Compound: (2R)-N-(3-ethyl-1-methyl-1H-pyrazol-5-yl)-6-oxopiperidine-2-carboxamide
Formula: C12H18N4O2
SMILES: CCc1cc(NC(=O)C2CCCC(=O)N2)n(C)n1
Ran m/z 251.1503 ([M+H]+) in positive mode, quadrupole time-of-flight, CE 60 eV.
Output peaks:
> (68.0496, 9) = C4H6N+
> (70.0657, 20) = C4H8N+
> (81.0453, 32) = C4H5N2+
> (82.0654, 24) = C5H8N+
> (96.0563, 100) = C4H6N3+
> (97.0641, 45)
> (98.0610, 24) = C5H8NO+
> (98.0719, 81) = C4H8N3+
> (109.0765, 17) = C6H9N2+
> (110.0721, 27) = C5H8N3+
> (111.0798, 98)
> (126.1033, 75) = C6H12N3+
CCS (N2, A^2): 161.2
